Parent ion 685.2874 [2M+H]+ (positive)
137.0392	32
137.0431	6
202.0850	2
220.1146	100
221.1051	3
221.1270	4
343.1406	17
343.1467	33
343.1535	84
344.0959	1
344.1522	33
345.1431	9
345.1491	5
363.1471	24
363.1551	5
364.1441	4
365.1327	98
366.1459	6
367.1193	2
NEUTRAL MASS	342.1413
FORMULA	C16H23FN2O3S
SMILES	CCN(C1CCN(C(=O)c2cc(C)ccc2F)CC1)S(C)(=O)=O
INSTRUMENT	Bruker timsTOF Pro 2
COLLISION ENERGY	40 eV
CCS	255.5
